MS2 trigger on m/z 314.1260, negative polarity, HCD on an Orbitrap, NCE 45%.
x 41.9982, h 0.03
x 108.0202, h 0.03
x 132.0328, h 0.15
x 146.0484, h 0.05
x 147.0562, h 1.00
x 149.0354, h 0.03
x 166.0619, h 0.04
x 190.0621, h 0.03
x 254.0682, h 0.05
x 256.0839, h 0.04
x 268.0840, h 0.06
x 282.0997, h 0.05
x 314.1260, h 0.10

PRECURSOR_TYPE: [M-H]-. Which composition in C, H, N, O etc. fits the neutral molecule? C15H17N5O3. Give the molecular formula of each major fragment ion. 268.0840 C13H10N5O2-, 147.0562 C8H7N2O-, 132.0328 C7H4N2O-. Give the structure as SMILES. COCCn1ccc(NC(=O)c2ccc3c(c2)[nH]c(=O)n3C)n1.
